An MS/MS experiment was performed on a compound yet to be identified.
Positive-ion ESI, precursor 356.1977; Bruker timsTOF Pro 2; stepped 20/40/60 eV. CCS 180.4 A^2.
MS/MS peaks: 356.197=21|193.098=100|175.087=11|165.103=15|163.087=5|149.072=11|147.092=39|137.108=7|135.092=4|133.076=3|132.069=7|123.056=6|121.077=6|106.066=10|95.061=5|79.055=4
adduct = [M+H]+
formula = C20H25N3O3
smiles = CC1CN(C(=O)c2cn(C)nc2C2CCOCC2)Cc2ccccc2O1
name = 2-methyl-4-[1-methyl-3-(oxan-4-yl)-1H-pyrazole-4-carbonyl]-2,3,4,5-tetrahydro-1,4-benzoxazepine
